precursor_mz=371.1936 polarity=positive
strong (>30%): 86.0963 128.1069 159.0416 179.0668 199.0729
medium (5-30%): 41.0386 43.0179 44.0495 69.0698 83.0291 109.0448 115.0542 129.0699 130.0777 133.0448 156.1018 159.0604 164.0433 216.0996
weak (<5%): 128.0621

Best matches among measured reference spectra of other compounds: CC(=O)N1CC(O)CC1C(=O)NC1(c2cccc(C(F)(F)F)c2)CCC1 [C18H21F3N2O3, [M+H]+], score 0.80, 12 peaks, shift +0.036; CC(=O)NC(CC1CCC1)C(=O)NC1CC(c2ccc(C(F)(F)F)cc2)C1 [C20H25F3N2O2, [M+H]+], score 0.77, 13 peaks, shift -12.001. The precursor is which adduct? [M+H]+. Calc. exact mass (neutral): 370.1868. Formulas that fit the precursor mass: C19H25F3N2O2 (-1.3 ppm), C15H31ClN2O6 (-2.0 ppm), C15H32FN2O3PS (+2.1 ppm); 31 CHNOPSFCl formulas within 5 ppm. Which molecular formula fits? C19H25F3N2O2. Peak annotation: 199.0729 C11H10F3+, 159.0416 C8H6F3+, 86.0963 C5H12N+. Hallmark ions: 86.0963 = leucine/isoleucine immonium. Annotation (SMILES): CCC(C)C(NC(C)=O)C(=O)NC1CC(c2ccc(C(F)(F)F)cc2)C1. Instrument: Orbitrap ID-X, MSn scans merged into one pseudo-MS2. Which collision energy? NCE 15/20/40/60 merged.
